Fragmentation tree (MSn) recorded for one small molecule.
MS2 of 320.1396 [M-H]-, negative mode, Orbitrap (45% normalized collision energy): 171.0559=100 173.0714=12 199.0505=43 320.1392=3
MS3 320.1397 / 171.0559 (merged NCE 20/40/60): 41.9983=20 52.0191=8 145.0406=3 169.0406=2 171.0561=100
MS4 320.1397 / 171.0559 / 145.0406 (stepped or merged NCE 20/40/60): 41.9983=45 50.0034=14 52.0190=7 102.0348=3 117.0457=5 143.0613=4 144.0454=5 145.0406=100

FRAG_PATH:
C19H18N3O2-, minus C9H11NO gives C10H7N2O-, minus C2H2 gives C8H5N2O-
Chemical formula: C19H19N3O2. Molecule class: Organoheterocyclic compounds > Diazanaphthalenes > Benzodiazines. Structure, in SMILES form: CC(NC(=O)CCc1nc2ccccc2c(=O)[nH]1)c1ccccc1.
